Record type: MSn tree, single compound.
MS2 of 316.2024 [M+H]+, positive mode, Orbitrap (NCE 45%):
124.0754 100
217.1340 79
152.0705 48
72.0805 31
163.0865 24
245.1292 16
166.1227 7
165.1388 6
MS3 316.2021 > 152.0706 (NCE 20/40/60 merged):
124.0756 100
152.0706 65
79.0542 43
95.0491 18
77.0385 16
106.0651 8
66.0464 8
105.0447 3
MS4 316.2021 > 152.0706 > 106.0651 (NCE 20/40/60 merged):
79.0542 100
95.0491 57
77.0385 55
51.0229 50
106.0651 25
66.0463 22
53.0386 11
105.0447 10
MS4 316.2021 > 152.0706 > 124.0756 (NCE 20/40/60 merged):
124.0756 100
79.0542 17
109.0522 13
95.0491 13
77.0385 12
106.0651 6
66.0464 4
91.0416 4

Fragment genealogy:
C18H26N3O2+ -(C10H16N2)-> C8H10NO2+ -(CH2O2)-> C7H8N+
C18H26N3O2+ -(C10H16N2)-> C8H10NO2+ -(CO)-> C7H10NO+
What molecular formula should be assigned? C18H25N3O2
Give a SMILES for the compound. CCc1ccnc(C(=O)N2CCC(C(=O)N3CCCC3)CC2)c1
